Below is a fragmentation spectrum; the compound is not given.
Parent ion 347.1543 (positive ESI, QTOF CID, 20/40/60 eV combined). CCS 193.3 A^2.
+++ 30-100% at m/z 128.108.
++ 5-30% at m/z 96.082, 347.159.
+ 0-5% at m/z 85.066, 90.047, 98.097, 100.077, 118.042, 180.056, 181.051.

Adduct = [M+H]+
Formula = C17H22N4O2S
Smiles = COC1CCCN(Cc2nnc(C(=O)Nc3ccc(C)cc3)s2)C1
